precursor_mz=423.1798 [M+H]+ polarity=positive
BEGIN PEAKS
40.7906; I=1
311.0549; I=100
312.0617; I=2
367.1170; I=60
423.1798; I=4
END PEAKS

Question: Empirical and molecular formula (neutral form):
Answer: C25H26O6
Question: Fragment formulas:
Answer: 367.1170 C21H19O6+; 311.0549 C17H11O6+
Question: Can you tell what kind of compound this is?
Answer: Flavonoids
Question: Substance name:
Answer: Epimedokoreanin B
Question: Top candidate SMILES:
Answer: o1c(-c2cc(O)c(O)c(CC=C(C)C)c2)cc(=O)c2c(O)cc(O)c(CC=C(C)C)c12
Question: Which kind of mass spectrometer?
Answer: Orbitrap ID-X
Question: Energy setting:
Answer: NCE 45
